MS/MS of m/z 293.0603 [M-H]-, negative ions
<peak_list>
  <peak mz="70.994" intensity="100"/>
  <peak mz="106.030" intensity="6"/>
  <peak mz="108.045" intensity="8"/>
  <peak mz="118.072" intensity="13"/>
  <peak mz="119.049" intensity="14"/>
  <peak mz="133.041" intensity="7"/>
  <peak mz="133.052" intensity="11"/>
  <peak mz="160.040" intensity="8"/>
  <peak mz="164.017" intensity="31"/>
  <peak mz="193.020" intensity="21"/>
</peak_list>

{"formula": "C13H14N2O4S", "fragments": "108.045 C6H6NO-, 106.030 C6H4NO-", "smiles": "Cc1nc(C)c(C(=O)NCc2cc(C(=O)O)c(C)o2)s1", "instrument": "Bruker timsTOF Pro 2", "collision_energy": "60 eV", "ccs": "192.0"}
